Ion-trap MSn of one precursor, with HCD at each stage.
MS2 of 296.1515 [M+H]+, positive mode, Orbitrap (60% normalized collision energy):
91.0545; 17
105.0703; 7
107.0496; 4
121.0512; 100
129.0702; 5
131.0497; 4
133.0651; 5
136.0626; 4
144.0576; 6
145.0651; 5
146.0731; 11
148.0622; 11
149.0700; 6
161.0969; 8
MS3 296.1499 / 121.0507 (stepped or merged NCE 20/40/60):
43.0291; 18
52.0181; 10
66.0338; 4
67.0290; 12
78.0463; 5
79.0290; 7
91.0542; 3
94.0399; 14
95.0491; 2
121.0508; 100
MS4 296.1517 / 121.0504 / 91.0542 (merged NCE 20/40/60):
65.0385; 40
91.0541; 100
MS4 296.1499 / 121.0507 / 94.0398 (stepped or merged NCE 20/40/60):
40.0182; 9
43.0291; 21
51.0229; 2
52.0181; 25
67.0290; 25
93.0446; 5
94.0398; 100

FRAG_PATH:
C16H18N5O+, minus C11H13NO gives C5H5N4+, minus CHN gives C4H4N3+
- Write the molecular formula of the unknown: C16H17N5O
- Structure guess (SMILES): COc1ccc(C2CCCN2c2ccc3nncn3n2)cc1
